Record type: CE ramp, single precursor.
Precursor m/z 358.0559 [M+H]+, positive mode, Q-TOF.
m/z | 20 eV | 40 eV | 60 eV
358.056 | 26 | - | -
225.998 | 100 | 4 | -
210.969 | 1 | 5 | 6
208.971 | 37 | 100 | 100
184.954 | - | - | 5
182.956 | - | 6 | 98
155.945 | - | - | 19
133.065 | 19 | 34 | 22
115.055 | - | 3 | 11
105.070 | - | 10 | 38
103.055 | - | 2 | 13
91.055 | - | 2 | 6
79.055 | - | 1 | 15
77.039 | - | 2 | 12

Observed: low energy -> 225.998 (C8H9BrN3+) base peak; high energy -> 208.971 (C8H6BrN2+) base peak.
Molecular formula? C17H16BrN3O
Canonical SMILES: OC1Cc2ccccc2C1NCc1cn2ccc(Br)cc2n1
